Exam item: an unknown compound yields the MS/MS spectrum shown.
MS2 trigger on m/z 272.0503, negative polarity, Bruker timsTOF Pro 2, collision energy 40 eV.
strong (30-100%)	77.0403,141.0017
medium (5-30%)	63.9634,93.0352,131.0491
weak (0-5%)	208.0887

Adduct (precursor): [M-H]-. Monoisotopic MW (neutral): 273.0572. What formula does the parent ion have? C13H10N3O2S-. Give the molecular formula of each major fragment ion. 141.0017 C6H5O2S-; 77.0403 C6H5-; 63.9634 O2S-. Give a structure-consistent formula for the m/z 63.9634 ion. O2S-. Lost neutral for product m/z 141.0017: C7H5N3. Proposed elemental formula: C13H11N3O2S. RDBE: 10. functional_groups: aniline nitrogen, sulfonamide, benzene ring, imidazole. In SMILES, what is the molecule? O=S(=O)(Nc1cccc2[nH]cnc12)c1ccccc1. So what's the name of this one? N-(1H-1,3-benzodiazol-4-yl)benzenesulfonamide.
